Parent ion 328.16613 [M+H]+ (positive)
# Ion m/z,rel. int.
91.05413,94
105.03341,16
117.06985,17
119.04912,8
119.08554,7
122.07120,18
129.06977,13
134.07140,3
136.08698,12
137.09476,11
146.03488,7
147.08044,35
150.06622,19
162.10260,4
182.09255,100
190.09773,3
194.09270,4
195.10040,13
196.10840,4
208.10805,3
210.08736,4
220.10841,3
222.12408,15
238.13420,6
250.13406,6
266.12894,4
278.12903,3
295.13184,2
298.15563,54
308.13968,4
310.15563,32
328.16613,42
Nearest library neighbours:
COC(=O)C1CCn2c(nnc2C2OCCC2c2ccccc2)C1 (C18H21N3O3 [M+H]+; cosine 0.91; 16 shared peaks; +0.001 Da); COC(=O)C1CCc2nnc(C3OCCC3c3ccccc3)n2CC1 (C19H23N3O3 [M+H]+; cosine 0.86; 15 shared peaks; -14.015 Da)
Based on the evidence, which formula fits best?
C18H21N3O3
Which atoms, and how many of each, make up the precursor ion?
C18H22N3O3+
What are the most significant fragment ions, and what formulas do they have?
310.15563 C18H20N3O2+; 298.15563 C17H20N3O2+; 182.09255 C8H12N3O2+; 150.06622 C7H8N3O+; 147.08044 C10H11O+; 122.07120 C6H8N3+; 117.06985 C9H9+; 91.05413 C7H7+
Molecular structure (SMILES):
COC(=O)C1CCc2nnc(C3OCCC3c3ccccc3)n2C1
Instrument:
Orbitrap ID-X
CE:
NCE 45
